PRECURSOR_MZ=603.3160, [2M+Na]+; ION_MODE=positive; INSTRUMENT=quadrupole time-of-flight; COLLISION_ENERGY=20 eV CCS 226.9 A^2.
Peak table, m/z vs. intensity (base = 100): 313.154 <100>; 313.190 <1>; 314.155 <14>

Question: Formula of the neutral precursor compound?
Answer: C16H22N2O3
Question: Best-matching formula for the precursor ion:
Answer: C32H44N4NaO6+
